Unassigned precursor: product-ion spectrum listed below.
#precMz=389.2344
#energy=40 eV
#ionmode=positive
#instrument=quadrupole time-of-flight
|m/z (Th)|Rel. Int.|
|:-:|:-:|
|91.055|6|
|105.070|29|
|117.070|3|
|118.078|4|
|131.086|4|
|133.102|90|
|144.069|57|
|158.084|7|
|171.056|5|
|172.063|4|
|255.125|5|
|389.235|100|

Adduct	[M+H]+
Neutral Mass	388.2263
Precursor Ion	C24H29N4O+
Fragments	158.084 C10H10N2+, 144.069 C9H8N2+, 133.102 C10H13+, 105.070 C8H9+, 91.055 C7H7+
Diagnostic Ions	91.055 = benzyl/tropylium
Formula	C24H28N4O
Rdbe	13
Groups	amide, tertiary amine, benzene ring, piperazine, imidazole
Smiles	CC(C)c1ccc(CN2CCN(C(=O)c3ccc(-n4ccnc4)cc3)CC2)cc1
